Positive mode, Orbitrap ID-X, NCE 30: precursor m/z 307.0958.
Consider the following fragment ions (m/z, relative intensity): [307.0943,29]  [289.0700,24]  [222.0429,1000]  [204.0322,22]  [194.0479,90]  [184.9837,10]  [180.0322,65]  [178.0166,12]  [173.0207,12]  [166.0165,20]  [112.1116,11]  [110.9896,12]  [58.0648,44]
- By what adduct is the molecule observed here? [M+H]+
- Theoretical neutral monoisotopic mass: 306.0884
- Formula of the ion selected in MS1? C14H16ClN4O2+
- For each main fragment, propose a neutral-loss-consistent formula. 222.0429 C10H9ClN3O+; 194.0479 C9H9ClN3+; 180.0322 C8H7ClN3+
- Formula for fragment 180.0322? C8H7ClN3+
- What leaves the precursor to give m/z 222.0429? C4H7NO
- Deduce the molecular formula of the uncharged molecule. C14H15ClN4O2
- Total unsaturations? 9
- Predicted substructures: amide, nitrile, pyridine, morpholine, aryl chloride
- Enter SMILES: N#Cc1cnc(N2CCOC(C(=O)NC3CC3)C2)c(Cl)c1
